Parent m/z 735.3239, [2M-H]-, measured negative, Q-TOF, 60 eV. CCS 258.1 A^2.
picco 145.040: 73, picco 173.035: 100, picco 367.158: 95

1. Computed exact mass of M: 368.1649
2. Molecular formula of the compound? C20H21FN4O2
3. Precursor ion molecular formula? C40H41F2N8O4-
4. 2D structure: O=C(Cn1c(=O)[nH]c2ccccc21)N1CCN(Cc2cccc(F)c2)CC1
